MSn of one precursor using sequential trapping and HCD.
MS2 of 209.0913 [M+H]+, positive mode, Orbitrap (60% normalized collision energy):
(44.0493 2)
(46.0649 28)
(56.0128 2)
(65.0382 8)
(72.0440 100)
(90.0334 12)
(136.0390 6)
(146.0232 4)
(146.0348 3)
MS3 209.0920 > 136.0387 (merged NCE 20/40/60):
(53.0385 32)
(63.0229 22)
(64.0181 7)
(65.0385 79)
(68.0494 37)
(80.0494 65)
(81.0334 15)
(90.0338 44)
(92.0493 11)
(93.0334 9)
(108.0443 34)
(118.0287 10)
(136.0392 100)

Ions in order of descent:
C10H13N2O3+ -(C3H7NO)-> C7H6NO2+
What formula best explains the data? C10H12N2O3. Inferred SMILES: CN(C)C(=O)Nc1cccc(C(=O)O)c1.
